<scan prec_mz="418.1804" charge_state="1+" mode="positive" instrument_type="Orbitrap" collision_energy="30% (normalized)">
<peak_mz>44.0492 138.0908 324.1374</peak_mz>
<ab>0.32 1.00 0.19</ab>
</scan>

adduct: [M+H]+
formula: C21H27N3O4S
precursor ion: C21H28N3O4S+
smiles: CCCS(=O)(=O)N1CCc2ccc(NC(=O)NCCOc3ccccc3)cc2C1
